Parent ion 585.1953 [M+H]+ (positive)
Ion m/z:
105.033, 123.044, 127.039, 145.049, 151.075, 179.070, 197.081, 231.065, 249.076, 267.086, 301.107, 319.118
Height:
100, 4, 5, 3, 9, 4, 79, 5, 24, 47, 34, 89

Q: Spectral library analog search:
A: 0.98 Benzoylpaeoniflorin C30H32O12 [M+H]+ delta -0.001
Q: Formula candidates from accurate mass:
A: C27H27ClF6N6 (-1.7 ppm), C18H35ClF6N4O6S (+1.7 ppm), C30H32O12 (-2.3 ppm), C34H30ClF5O (-4.3 ppm); 373 CHNOPSFCl formulas within 5 ppm
Q: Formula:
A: C30H32O12
Q: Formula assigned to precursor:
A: C30H33O12+
Q: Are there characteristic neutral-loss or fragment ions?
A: 105.033 = benzoyl
Q: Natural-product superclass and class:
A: Terpenoids > Monoterpenoids
Q: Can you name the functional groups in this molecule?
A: ester; lactone; alcohol; glycoside; benzene ring
Q: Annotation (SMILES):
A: CC12CC(O)C3CC1(OC1OC(COC(=O)c4ccccc4)C(O)C(O)C1O)C3(COC(=O)c1ccccc1)C(=O)O2
Q: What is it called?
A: Benzoylalbiflorin
Q: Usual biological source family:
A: Paeoniaceae
Q: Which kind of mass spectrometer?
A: Orbitrap ID-X
Q: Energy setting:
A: 15% (normalized)
